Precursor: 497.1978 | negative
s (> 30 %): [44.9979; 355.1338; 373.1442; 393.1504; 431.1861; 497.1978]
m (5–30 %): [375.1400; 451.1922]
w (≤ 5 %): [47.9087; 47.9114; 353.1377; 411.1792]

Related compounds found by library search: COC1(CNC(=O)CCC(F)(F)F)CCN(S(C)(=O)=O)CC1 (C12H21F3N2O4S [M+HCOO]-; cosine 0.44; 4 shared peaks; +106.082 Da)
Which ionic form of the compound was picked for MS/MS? [M+HCOO]-
How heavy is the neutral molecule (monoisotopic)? 452.2010
Q: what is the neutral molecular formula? C24H30F2O6
Which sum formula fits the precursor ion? C25H31F2O8-
What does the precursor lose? CH2O2 (formic acid from the adduct) to 451.1922
Classification: Steroids and steroid derivatives / Hydroxysteroids
Exam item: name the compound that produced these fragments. Fluocinolone acetonide
What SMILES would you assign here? CC1(C)OC2CC3C4CC(F)C5=CC(=O)C=CC5(C)C4(F)C(O)CC3(C)C2(C(=O)CO)O1
Instrument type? Orbitrap ID-X
Which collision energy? NCE 20%
